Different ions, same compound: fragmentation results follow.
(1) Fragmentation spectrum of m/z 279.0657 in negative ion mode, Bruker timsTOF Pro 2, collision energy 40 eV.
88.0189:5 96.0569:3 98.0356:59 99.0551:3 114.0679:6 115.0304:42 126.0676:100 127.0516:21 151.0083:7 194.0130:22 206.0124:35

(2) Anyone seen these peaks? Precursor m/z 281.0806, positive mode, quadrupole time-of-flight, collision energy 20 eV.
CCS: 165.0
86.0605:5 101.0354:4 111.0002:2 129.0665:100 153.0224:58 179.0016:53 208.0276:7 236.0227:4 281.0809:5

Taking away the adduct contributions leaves 280.0730 from 279.0657 as [M-H]-, 280.0733 from 281.0806 as [M+H]+.
1. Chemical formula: C12H13ClN4O2
2. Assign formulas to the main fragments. from the [M+H]+ precursor, 236.0227 C10H7ClN3O2+; 208.0276 C9H7ClN3O+; 179.0016 C8H4ClN2O+; 153.0224 C7H6ClN2+; 86.0605 C4H8NO+
3. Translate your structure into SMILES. CCNC(=O)CNc1nc(-c2cccc(Cl)c2)no1
4. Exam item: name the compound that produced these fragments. 2-{[3-(3-chlorophenyl)-1,2,4-oxadiazol-5-yl]amino}-N-ethylacetamide
